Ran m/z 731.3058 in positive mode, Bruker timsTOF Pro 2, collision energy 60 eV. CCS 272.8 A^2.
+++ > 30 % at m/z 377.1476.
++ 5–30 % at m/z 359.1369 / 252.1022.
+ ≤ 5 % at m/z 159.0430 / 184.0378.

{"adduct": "[2M+Na]+", "formula": "C20H22N2O4", "precursor_ion": "C40H44N4NaO8+", "fragments": "377.1476 C20H22N2NaO4+; 359.1369 C20H20N2NaO3+", "rdbe": "11", "smiles": "CCN(CC(=O)Nc1ccc2c(c1)OCCO2)C(=O)c1cccc(C)c1"}
